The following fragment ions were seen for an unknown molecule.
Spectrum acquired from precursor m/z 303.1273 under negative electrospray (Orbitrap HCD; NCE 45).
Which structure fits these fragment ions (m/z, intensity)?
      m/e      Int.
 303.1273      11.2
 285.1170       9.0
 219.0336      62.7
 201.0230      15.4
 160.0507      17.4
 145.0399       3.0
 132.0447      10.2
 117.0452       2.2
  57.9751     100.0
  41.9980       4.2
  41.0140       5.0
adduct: [M]-
formula: C17H18FNO3
smiles: O=C(CC1CCCC1)OCc1cc(-c2ccc(F)cc2)on1
